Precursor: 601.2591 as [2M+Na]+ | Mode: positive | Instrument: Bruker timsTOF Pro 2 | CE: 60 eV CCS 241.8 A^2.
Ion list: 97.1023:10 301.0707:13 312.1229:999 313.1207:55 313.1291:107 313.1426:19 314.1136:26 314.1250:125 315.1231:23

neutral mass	289.1348
precursor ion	C26H46N2NaO8S2+
formula	C13H23NO4S
groups	carboxylic acid, sulfonamide, pyrrolidine
smiles	C1CCCCC1CS(=O)(=O)N1CC(C)C(C(=O)O)C1
